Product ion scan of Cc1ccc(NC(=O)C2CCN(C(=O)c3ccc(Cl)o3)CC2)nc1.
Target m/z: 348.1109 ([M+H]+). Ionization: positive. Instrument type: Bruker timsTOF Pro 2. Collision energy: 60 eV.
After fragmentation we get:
128.975 100 C5H2ClO2+
109.077 17 C6H9N2+
92.050 10 C6H6N+
72.985 6 C3H2Cl+
100.980 3 C4H2ClO+
